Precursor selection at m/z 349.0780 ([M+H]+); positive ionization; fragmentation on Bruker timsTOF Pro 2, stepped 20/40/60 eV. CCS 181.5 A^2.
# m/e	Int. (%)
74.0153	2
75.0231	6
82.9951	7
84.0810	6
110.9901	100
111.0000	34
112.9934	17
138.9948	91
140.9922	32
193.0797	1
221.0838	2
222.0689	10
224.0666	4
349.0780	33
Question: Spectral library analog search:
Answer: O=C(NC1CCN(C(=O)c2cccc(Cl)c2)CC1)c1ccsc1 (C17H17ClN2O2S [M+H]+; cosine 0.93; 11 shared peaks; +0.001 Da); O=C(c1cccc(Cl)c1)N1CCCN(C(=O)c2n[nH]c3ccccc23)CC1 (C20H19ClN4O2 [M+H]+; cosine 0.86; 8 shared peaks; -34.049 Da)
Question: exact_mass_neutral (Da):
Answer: 348.0699
Question: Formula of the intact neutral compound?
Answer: C17H17ClN2O2S
Question: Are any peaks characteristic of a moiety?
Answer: 84.0810 = tetrahydropyridinium (piperidine type)
Question: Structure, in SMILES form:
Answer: Clc1ccccc1C(=O)N1CCC(NC(=O)c2ccsc2)CC1
Question: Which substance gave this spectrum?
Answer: N-[1-(2-chlorobenzoyl)piperidin-4-yl]thiophene-3-carboxamide
